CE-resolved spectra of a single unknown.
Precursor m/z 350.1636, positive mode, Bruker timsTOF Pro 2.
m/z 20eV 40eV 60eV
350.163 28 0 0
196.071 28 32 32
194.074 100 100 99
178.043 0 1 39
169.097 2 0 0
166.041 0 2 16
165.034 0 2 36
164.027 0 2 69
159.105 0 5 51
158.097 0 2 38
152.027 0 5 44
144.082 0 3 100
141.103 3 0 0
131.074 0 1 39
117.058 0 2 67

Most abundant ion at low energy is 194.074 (C11H13ClN+); at high energy it is 144.082 (C10H10N+).
ADDUCT	[M+H]+
FORMULA	C18H24ClN3O2
SMILES	CC1(C)CN(CC(=O)NC2CCCCNC2=O)c2cccc(Cl)c21
